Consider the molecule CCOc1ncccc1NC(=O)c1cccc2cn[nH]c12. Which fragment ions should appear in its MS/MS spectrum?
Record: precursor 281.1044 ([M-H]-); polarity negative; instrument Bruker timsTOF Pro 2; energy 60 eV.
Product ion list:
89.0254 3
90.0358 7
107.0273 7
109.0413 51
115.0297 16
116.0375 24
117.0457 36
134.0358 3
135.0195 34
135.0255 15
142.0409 100
194.0369 6
208.0558 4
222.0558 4
235.0637 2
251.0526 4
